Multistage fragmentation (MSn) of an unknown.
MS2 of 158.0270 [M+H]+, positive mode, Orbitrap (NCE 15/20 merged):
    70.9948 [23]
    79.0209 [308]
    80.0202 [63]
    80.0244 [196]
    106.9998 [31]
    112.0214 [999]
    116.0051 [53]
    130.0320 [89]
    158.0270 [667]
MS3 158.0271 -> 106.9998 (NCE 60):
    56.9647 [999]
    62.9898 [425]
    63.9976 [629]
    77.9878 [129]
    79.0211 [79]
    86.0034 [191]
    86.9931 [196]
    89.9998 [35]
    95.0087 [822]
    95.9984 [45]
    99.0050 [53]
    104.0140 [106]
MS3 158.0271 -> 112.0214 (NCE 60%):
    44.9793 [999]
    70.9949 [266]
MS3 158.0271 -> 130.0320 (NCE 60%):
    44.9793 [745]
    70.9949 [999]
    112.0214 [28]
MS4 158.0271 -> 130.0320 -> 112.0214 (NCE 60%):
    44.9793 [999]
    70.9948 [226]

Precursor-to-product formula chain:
C6H8NO2S+ -(CH2O2)-> C5H6NS+
C6H8NO2S+ -(CO)-> C5H8NOS+ -(H2O)-> C5H6NS+
FORMULA	C6H7NO2S
SMILES	Cc1nc(CC(=O)O)cs1
